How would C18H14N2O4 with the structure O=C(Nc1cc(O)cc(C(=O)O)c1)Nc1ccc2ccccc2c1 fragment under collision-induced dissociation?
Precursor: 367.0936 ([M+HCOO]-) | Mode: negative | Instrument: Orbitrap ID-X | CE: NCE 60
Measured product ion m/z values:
Mz 41.9981 Int 0.09 (CNO-)
Mz 66.0345 Int 0.36
Mz 67.0185 Int 0.33
Mz 91.0185 Int 0.08 (C6H3O-)
Mz 108.0451 Int 1.00 (C6H6NO-)
Mz 134.0243 Int 0.16 (C7H4NO2-)
Mz 142.0658 Int 0.12 (C10H8N-)
Mz 152.0349 Int 0.21 (C7H6NO3-)
